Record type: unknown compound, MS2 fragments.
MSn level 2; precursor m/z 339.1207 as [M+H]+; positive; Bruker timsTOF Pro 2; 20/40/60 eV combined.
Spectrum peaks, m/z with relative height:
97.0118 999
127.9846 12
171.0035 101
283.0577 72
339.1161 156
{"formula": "C16H22N2O2S2", "smiles": "CC(C)(C)NS(=O)(=O)c1ccccc1CNCc1cccs1"}
